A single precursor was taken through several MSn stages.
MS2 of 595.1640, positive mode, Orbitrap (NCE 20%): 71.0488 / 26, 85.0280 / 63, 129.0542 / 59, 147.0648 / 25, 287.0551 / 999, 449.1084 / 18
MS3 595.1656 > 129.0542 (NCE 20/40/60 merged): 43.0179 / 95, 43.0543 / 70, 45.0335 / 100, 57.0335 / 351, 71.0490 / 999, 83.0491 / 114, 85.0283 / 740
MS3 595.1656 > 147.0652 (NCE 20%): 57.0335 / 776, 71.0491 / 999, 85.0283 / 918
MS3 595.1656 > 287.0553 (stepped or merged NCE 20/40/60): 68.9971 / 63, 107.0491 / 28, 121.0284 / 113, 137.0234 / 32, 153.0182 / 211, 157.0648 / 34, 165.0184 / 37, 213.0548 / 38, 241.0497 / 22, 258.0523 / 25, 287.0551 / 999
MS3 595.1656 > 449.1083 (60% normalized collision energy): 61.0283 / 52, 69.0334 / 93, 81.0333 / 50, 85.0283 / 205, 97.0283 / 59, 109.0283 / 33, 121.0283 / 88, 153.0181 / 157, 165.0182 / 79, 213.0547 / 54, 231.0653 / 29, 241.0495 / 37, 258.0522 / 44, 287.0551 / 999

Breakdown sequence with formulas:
C27H31O15+ -(C21H22O12)-> C6H9O3+
C27H31O15+ -(C21H20O11)-> C6H11O4+
C27H31O15+ -(C12H20O9)-> C15H11O6+
C27H31O15+ -(C6H10O4)-> C21H21O11+
What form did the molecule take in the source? [M+H]+. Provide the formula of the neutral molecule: C27H30O15. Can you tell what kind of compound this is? Phenylpropanoids and polyketides > Flavonoids > Flavonoid glycosides. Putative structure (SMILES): CC1OC(OCC2OC(Oc3c(-c4ccc(O)cc4)oc4cc(O)cc(O)c4c3=O)C(O)C(O)C2O)C(O)C(O)C1O. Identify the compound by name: Kaempferol 3-robinobioside. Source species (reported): Ginkgo biloba, Camellia sinensis, Prunus avium, Morinda morindoides, among others.
